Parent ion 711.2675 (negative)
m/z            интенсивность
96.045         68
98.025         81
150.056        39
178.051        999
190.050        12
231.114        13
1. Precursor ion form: [2M-H]-
2. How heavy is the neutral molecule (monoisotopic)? 356.1372
3. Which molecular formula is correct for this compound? C19H20N2O5
4. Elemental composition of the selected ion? C38H39N4O10-
5. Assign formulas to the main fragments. 178.051 C9H8NO3-, 150.056 C8H8NO2-, 98.025 C4H4NO2-, 96.045 C5H6NO-
6. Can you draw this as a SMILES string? Cc1cccc(N2CC(C(=O)NCc3ccc(C(=O)O)o3)CC2=O)c1C
7. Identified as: 5-({[1-(2,3-dimethylphenyl)-5-oxopyrrolidin-3-yl]formamido}methyl)furan-2-carboxylic acid
8. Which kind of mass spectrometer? Bruker timsTOF Pro 2
9. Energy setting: 60 eV
10. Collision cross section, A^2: 261.2
